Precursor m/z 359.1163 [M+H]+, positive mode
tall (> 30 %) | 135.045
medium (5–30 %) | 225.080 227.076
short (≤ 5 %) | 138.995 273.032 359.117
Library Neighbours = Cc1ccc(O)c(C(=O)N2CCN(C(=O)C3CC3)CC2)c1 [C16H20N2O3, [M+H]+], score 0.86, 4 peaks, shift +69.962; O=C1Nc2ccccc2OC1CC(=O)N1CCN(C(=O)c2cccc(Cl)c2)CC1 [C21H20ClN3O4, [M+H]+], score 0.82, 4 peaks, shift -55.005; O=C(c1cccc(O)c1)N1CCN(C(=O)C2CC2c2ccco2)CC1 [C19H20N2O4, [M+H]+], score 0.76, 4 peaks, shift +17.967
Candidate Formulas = C20H14F4N2 (-0.8 ppm), C19H19ClN2O3 (+1.7 ppm), C17H21ClF2N2S (+2.3 ppm), C13H20F2O9 (+4.1 ppm), C8H18F4N4O7 (-6.0 ppm); 105 CHNOPSFCl formulas within 10 ppm
Formula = C19H19ClN2O3
Groups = amide, phenol, benzene ring, piperazine, aryl chloride
Smiles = Cc1ccc(C(=O)N2CCN(C(=O)c3ccc(Cl)cc3)CC2)c(O)c1
Name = 2-[4-(4-chlorobenzoyl)piperazine-1-carbonyl]-5-methylphenol
Instrument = Bruker timsTOF Pro 2
Collision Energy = 20 eV
Ccs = 190.1
